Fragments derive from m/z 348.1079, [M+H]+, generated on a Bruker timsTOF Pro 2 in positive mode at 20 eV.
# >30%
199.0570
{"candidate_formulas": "C15H19F2NO4S (+1.0 ppm), C11H22ClNO9 (+6.7 ppm), C9H22ClN5O5S (-6.9 ppm); 79 CHNOPSFCl formulas within 10 ppm", "formula": "C15H19F2NO4S", "precursor_ion": "C15H20F2NO4S+", "fragments": "199.0570 C10H9F2O2+", "smiles": "Cc1cc(C(=O)N2CCS(=O)(=O)C(C)C2)cc(C)c1OC(F)F"}
